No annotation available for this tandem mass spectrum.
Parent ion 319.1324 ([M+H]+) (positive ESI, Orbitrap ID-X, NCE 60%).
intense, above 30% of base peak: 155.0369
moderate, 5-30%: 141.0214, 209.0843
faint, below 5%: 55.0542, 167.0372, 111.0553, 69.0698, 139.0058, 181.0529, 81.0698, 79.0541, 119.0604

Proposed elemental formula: C16H19ClN4O
What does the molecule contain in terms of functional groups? aniline nitrogen; pyridine; piperidine; pyrimidine; aryl chloride
Connectivity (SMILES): c1(OCC2CCCN(c3ccncc3Cl)C2)ncc(C)cn1
